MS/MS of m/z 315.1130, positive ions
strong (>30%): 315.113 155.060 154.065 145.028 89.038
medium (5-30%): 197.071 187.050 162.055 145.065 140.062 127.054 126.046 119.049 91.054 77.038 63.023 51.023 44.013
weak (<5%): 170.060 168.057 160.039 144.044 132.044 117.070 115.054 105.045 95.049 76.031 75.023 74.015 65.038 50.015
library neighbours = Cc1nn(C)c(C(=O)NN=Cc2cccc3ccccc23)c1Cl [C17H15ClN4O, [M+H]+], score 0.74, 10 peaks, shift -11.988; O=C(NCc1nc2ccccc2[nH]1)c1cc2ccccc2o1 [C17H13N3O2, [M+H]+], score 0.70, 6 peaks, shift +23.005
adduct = [M+H]+
neutral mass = 314.1055
candidate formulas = C20H14N2O2 (+0.6 ppm), C12H15F5N2O2 (+1.1 ppm), C12H24ClFN2S2 (+1.2 ppm), C13H24Cl2O4 (+1.8 ppm), C15H15ClN6 (+3.3 ppm); 28 CHNOPSFCl formulas within 5 ppm
formula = C20H14N2O2
precursor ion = C20H15N2O2+
fragments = 197.071 C12H9N2O+; 162.055 C9H8NO2+; 154.065 C11H8N+; 145.028 C9H5O2+; 89.038 C7H5+
diagnostic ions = 91.054 = benzyl/tropylium, 77.038 = phenyl
rdbe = 15
groups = amide; benzene ring; furan
smiles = c1(C=NNC(=O)c2cc3ccccc3o2)cccc2ccccc12
instrument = Orbitrap ID-X, MSn scans merged into one pseudo-MS2
collision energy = stepped or merged NCE 20/30/40/60
